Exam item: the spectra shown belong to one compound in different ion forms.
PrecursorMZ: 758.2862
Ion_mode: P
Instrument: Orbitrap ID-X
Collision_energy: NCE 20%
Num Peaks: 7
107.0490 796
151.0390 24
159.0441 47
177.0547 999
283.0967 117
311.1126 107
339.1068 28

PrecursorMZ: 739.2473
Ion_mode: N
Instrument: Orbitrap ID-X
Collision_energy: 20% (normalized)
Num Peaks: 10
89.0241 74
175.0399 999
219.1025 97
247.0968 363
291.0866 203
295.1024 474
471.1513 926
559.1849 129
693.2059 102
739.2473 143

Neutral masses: 740.2524 from 758.2862 as [M+NH4]+, 740.2546 from 739.2473 as [M-H]-.
{"formula": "C34H44O18", "fragments": "from the [M-H]- precursor, 471.1513 C21H27O12-; 295.1024 C11H19O9-; 291.0866 C15H15O6-; 247.0968 C14H15O4-; 175.0399 C10H7O3-", "smiles": "COc1cc(C=CC(=O)OC(C)(C)C(OC2OC(CO)C(O)C(O)C2O)C(=O)OCc2ccc(OC3OC(CO)C(O)C(O)C3O)cc2)ccc1O"}
